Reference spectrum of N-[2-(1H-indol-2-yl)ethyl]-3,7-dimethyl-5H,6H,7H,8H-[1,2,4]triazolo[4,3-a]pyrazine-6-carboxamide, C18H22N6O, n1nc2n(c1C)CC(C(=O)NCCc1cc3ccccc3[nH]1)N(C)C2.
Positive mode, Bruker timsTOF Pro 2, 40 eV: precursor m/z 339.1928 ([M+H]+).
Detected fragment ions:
110.0713	14
125.0828	26
144.0812	95
151.0983	100
179.0937	19
196.1203	29
208.1199	37
339.1936	12
CCS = 170.6
